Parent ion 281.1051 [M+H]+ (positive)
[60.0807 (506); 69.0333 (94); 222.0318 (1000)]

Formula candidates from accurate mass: C14H17ClN2O2 (-0.1 ppm), C11H20O6S (-0.8 ppm), C11H18ClFN2O3 (-4.2 ppm); 14 CHNOPSFCl formulas within 5 ppm
Molecular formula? C14H17ClN2O2
Can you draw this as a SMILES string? CC(C)NC(=O)c1ccc(Cl)cc1NC(=O)C1CC1
Instrument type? Orbitrap ID-X
Which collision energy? NCE 20
